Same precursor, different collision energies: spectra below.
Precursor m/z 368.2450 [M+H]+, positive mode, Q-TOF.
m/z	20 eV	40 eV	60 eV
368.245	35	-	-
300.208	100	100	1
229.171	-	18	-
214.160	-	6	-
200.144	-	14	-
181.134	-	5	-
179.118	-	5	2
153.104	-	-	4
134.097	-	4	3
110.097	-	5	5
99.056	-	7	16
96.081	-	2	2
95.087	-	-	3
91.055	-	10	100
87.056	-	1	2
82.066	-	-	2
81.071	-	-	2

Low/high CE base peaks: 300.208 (C18H26N3O+) / 91.055 (C7H7+).
1. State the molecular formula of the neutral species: C21H29N5O
2. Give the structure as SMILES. O=C(NCCn1ccnc1)N1CCC2(CCCN(Cc3ccccc3)C2)C1
